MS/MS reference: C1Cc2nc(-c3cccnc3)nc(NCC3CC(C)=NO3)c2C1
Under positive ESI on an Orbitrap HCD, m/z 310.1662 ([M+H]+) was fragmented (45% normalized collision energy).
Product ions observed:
strong (>30%): 253.145
medium (5-30%): 213.113 225.114 255.124
weak (<5%): 107.060 121.076 226.122 292.156
